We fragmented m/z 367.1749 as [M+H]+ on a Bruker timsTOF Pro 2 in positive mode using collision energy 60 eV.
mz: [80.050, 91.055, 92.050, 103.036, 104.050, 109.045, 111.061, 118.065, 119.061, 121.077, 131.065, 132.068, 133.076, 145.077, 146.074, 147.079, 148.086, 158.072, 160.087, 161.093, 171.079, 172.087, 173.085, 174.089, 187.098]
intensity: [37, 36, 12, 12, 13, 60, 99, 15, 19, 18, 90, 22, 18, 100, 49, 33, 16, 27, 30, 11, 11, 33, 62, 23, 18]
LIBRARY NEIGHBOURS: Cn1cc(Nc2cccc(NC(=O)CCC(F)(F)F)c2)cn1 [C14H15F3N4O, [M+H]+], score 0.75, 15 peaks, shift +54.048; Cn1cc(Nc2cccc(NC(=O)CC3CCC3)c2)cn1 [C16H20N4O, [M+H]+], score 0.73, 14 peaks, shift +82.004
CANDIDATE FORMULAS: C15H23ClN8O (-1.9 ppm), C16H26F3N2O2P (-2.1 ppm), C18H21F3N4O (+2.4 ppm), C19H30Cl2F2 (-4.5 ppm), C14H28FN4O2PS (+5.9 ppm); 68 CHNOPSFCl formulas within 10 ppm
FORMULA: C18H21F3N4O
FRAGMENTS: 187.098 C10H11N4+, 172.087 C10H10N3+, 160.087 C9H10N3+, 133.076 C8H9N2+, 119.061 C7H7N2+, 118.065 C8H8N+, 109.045 C7H6F+, 80.050 C5H6N+
GROUPS: amide, aniline nitrogen, benzene ring, pyrazole, trifluoromethyl
NAME: rac-(1R,2R)-N-{3-[(1-methyl-1H-pyrazol-4-yl)amino]phenyl}-2-(trifluoromethyl)cyclohexane-1-carboxamide
SMILES: Cn1cc(Nc2cccc(NC(=O)C3CCCCC3C(F)(F)F)c2)cn1
